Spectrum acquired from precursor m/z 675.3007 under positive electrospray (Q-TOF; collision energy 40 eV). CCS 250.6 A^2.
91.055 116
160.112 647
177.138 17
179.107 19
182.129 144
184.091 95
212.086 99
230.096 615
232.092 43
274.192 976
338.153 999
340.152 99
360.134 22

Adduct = [2M+H]+
Formula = C16H23N3O3S
Fragments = 338.153 C16H24N3O3S+; 230.096 C9H16N3O2S+; 182.129 C9H16N3O+
Smiles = O=C(C1CCCN1S(=O)(=O)Cc1ccccc1)N1CCNCC1
